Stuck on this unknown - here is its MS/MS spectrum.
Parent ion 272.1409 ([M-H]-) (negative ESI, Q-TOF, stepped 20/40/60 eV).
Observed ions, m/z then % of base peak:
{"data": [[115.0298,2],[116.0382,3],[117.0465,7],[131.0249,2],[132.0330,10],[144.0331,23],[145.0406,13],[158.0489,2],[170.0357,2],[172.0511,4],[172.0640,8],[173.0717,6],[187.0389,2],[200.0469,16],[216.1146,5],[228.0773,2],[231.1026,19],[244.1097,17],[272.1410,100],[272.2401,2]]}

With [M-H]- as the ion type, we get M = 272.1409 + 1.0073 = 273.1482.
How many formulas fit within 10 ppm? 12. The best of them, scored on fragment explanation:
C7H21ClFN7O +0.6 ppm, 57%
C8H19N9S -0.9 ppm, 50%
C15H19N3O2 +1.6 ppm, 100%
C10H20ClN7 +4.8 ppm, 83%
C8H16FN9O +7.3 ppm, 74%
On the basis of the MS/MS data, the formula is C15H19N3O2 (+1.6 ppm; 8 rings and double bonds).
Annotated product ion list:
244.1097 C13H14N3O2-, loss of ethylene (C2H4)
231.1026 C12H13N3O2-, loss of C3H5
200.0469 C10H6N3O2-, loss of C5H12
173.0717 C10H9N2O-, loss of C5H9NO
172.0640 C10H8N2O-, loss of C5H10NO
145.0406 C8H5N2O-, loss of C7H13NO
144.0331 C8H4N2O-, loss of C7H14NO
132.0330 C7H4N2O-, loss of C8H14NO
117.0465 C7H5N2-, loss of C8H13NO2
These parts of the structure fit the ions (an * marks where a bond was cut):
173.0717 *c1ccc2[nH]c(=O)n(C3CC3)c2c1
172.0640 *c1ccc2[nH]c(=O)n(C3CC3)c2c1
132.0330 *c1ccc2[nH]c(=O)n(*)c2c1
Pretty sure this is CC(C)CNC(=O)c1ccc2[nH]c(=O)n(C3CC3)c2c1 - formula checks out as C15H19N3O2.
